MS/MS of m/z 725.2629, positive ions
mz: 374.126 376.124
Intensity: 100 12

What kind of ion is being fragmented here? [2M+Na]+. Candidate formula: C15H21N5O3S. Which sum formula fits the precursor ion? C30H42N10NaO6S2+. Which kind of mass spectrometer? Bruker timsTOF Pro 2. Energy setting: 40 eV. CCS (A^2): 251.1.
